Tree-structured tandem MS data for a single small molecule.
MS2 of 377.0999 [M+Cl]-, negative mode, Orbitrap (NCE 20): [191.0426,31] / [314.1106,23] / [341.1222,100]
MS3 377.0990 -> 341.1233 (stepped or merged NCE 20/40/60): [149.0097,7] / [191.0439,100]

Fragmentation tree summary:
C15H17ClF3N4O2- -(ClH)-> C15H16F3N4O2-
Q: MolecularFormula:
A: C15H17F3N4O2
Q: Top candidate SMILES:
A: CC(C(=O)NC1(C#N)CCCCC1)n1nc(C(F)(F)F)ccc1=O
Q: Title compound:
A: N-(1-cyanocyclohexyl)-2-[6-oxo-3-(trifluoromethyl)-1,6-dihydropyridazin-1-yl]propanamide
